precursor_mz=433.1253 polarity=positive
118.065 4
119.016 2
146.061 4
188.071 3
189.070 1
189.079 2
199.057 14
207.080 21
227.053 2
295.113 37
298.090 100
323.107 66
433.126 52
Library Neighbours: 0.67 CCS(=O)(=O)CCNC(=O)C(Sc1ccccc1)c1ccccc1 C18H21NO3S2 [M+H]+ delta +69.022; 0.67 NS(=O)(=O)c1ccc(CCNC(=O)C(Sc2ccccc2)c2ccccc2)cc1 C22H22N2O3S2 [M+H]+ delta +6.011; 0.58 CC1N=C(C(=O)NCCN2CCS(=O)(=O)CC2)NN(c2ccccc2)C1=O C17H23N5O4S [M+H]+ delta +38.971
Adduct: [M+H]+
Neutral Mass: 432.1177
Formula: C21H24N2O4S2
Precursor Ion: C21H25N2O4S2+
Fragments: 323.107 C15H19N2O4S+, 298.090 C17H16NO2S+, 188.071 C11H10NO2+, 146.061 C9H8NO+, 118.065 C8H8N+
Smiles: O=C(CCNC(=O)C(Sc1ccccc1)c1ccccc1)NC1CCS(=O)(=O)C1
Instrument: Bruker timsTOF Pro 2
Collision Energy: 20 eV
Ccs: 204.4
